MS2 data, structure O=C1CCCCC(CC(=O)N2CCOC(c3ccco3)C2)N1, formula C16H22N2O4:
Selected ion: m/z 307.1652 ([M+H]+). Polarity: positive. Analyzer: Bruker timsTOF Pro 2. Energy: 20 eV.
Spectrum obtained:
strong (>30%): 154.0866 196.0970 225.1239 307.1659
medium (5-30%): 86.0604 112.0759 178.0856 197.1289 246.1143
weak (<5%): 72.0454 136.0754 289.1544
